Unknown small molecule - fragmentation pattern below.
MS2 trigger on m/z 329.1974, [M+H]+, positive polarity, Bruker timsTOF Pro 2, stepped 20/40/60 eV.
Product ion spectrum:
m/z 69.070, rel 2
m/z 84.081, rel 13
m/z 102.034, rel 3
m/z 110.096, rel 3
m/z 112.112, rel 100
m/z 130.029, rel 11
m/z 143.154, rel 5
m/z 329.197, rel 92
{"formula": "C18H24N4O2", "rdbe": "9", "smiles": "CCN1CCC(N(C)C(=O)CNC(=O)c2ccc(C#N)cc2)CC1", "name": "2-[(4-cyanophenyl)formamido]-N-(1-ethylpiperidin-4-yl)-N-methylacetamide"}
